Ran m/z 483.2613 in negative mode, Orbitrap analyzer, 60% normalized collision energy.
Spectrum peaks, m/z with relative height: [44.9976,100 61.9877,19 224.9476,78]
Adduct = [M+HCOO]-
Neutral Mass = 438.2631
Precursor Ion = C26H35N4O5-
Formula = C25H34N4O3
Smiles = CCCCN1CCN(C(=O)C2CC(=O)N(c3ccc4c(c3)CCN4C(=O)C3CC3)C2)CC1
Name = 4-(4-BUTYLPIPERAZINE-1-CARBONYL)-1-(1-CYCLOPROPANECARBONYL-2,3-DIHYDRO-1H-INDOL-5-YL)PYRROLIDIN-2-ONE
